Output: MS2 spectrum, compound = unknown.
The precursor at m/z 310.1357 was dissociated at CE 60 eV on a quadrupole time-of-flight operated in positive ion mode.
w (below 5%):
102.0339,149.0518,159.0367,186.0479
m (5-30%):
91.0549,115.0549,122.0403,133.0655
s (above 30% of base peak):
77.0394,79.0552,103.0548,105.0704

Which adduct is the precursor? [M+H]+. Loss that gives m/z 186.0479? C8H12O. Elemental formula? C18H16FN3O. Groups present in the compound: amide, benzene ring, pyrazole, aryl fluoride. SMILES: CCc1ccccc1C(=O)Nc1c[nH]nc1-c1ccccc1F.
